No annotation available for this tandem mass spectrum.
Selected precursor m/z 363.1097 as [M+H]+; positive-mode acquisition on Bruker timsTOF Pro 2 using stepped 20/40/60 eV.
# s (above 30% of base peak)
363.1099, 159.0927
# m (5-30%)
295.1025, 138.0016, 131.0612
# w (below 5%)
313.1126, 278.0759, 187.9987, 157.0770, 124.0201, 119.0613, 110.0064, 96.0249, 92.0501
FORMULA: C17H16F2N4OS
SMILES: S(c1ncccc1C(=O)NCCCc1nc2ccccc2[nH]1)C(F)F
NAME: N-[3-(1H-1,3-benzodiazol-2-yl)propyl]-2-[(difluoromethyl)sulfanyl]pyridine-3-carboxamide
